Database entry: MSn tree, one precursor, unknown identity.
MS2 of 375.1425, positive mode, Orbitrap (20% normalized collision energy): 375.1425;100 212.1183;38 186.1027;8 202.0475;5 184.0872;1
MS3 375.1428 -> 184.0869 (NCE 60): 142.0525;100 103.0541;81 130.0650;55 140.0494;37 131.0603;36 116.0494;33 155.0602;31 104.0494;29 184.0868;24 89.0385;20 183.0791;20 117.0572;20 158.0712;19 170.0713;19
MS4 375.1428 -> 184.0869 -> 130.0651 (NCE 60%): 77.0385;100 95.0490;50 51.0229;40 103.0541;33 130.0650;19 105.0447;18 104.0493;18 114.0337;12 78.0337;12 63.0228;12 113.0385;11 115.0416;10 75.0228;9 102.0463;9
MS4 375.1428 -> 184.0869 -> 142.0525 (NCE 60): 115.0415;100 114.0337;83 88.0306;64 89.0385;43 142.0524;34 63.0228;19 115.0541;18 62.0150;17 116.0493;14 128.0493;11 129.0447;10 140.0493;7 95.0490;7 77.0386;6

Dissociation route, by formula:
C19H18F3N4O+ -(C8H8F3NO)-> C11H10N3+ -(C2H2N2)-> C9H8N+
C19H18F3N4O+ -(C8H8F3NO)-> C11H10N3+ -(C2H4N)-> C9H6N2+
{"adduct": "[M+H]+", "formula": "C19H17F3N4O", "smiles": "N#Cc1cc2c(nc1N1CC(Oc3ccnc(C(F)(F)F)c3)C1)CCCC2"}
